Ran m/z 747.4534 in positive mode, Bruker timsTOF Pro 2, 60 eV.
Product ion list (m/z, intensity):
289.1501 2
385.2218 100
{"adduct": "[2M+Na]+", "neutral_mass": "362.2318", "formula": "C19H30N4O3"}
